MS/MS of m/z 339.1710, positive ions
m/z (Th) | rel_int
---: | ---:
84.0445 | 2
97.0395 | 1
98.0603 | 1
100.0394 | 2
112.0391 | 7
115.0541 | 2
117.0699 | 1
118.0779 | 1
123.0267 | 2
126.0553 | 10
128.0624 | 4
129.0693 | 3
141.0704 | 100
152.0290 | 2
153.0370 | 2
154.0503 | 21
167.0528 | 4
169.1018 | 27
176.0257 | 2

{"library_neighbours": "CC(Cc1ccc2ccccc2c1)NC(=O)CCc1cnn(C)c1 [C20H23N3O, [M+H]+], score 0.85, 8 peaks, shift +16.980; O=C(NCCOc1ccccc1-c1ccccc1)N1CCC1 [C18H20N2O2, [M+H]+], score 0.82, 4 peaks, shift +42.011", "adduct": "[M+H]+", "neutral_mass": "338.1630", "candidate_formulas": "C20H22N2O3 (+2.0 ppm), C10H20F2N8O3 (+3.2 ppm), C16H28ClFO4 (-6.8 ppm); 46 CHNOPSFCl formulas within 10 ppm", "formula": "C20H22N2O3", "precursor_ion": "C20H23N2O3+", "fragments": "169.1018 C13H13+; 154.0503 C7H8NO3+; 141.0704 C11H9+; 129.0693 C10H9+; 128.0624 C10H8+; 126.0553 C6H8NO2+; 112.0391 C5H6NO2+", "smiles": "CC(Cc1ccc2ccccc2c1)NC(=O)CCN1C(=O)CCC1=O", "instrument": "Bruker timsTOF Pro 2", "collision_energy": "40 eV", "ccs": "173.9"}
